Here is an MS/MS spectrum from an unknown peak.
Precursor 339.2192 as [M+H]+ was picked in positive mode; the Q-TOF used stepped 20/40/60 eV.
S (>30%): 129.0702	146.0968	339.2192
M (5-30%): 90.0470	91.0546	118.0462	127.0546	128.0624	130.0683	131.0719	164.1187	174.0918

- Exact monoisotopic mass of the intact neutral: 338.2107
- The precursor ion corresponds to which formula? C20H27N4O+
- Top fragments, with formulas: 174.0918 C11H12NO+, 164.1187 C9H14N3+, 146.0968 C10H12N+, 131.0719 C9H9N+, 91.0546 C7H7+, 90.0470 C7H6+
- Which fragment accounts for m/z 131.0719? C9H9N+
- Which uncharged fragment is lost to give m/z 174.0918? C9H15N3
- What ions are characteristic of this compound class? 91.0546 = benzyl/tropylium
- Which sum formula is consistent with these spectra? C20H26N4O
- Rings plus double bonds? 10
- Groups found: amide; aniline nitrogen; benzene ring; pyrimidine
- Proposed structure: c1(CC)cc(CC)nc(N(C)Cc2ccc(C(=O)NC3CC3)cc2)n1
